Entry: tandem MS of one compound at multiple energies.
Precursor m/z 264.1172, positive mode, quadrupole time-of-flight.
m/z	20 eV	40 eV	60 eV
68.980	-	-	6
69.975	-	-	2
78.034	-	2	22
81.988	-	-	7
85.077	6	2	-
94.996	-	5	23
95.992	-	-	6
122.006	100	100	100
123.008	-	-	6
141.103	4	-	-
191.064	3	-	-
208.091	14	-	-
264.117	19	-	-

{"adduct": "[M+H]+", "formula": "C13H17N3OS", "name": "5-{[(1-propanoylpyrrolidin-3-yl)amino]methyl}thiophene-3-carbonitrile", "smiles": "N(Cc1cc(C#N)cs1)C1CCN(C(=O)CC)C1"}
